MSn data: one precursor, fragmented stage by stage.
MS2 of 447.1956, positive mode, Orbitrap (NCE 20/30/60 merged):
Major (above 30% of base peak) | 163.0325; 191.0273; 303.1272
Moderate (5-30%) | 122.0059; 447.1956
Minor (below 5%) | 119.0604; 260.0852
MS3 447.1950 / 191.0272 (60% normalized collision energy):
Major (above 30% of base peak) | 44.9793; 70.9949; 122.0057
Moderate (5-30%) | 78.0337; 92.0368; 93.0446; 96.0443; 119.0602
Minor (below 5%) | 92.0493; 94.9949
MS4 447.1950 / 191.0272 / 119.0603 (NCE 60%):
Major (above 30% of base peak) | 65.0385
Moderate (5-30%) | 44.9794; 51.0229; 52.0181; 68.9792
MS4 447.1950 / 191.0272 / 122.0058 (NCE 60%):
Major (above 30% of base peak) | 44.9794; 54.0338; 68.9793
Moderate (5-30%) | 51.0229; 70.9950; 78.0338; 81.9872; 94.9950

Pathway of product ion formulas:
C24H27N6OS+, minus C15H20N4 gives C9H7N2OS+, minus C2OS gives C7H7N2+
Q: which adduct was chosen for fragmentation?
[M+H]+
Top-ranked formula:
C24H26N6OS
Suggested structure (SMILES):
Cc1nc(-n2cccc2)sc1C(=O)N1CCN(CCn2ccnc2-c2ccccc2)CC1
